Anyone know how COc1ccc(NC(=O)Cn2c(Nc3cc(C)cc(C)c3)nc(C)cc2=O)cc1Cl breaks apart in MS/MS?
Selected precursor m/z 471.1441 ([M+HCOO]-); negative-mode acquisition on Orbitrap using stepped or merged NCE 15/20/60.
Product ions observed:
145.0773 (100), 158.0361 (3), 228.1140 (81, C13H14N3O-), 268.1082 (9, C15H14N3O2-), 269.0506 (6), 425.1381 (62, C22H22ClN4O3-)
